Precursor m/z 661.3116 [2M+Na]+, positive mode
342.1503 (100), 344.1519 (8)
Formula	C18H25NO2S
Precursor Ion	C36H50N2NaO4S2+
Fragments	342.1503 C18H25NNaO2S+
Instrument	Bruker timsTOF Pro 2
Collision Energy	40 eV
Ccs	264.0
